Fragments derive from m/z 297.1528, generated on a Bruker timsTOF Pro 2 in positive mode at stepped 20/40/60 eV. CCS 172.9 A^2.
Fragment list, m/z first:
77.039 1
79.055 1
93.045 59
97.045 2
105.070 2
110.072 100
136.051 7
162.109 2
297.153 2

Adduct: [M+H]+
Fragments: 136.051 C6H6N3O+, 93.045 C5H5N2+
Formula: C14H18F2N4O
Smiles: O=C(NCc1cnccn1)NC1CCC2(CC1)CC2(F)F
Name: 3-{1,1-difluorospiro[2.5]octan-6-yl}-1-[(pyrazin-2-yl)methyl]urea
